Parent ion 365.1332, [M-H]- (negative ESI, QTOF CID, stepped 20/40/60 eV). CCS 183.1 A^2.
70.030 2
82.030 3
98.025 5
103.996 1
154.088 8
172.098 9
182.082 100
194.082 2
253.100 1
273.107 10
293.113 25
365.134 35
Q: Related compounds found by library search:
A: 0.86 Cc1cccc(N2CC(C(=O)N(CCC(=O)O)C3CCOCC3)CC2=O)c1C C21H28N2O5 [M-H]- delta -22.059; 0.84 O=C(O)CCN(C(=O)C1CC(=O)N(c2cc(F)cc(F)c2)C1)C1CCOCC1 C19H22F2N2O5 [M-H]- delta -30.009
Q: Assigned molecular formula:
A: C15H21F3N2O5
Q: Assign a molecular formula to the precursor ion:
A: C15H20F3N2O5-
Q: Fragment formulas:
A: 293.113 C12H16F3N2O3-; 182.082 C9H12NO3-; 172.098 C8H14NO3-; 154.088 C8H12NO2-; 98.025 C4H4NO2-
Q: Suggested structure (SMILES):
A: O=C(O)CCN(CC1CCCO1)C(=O)C1CC(=O)N(CC(F)(F)F)C1
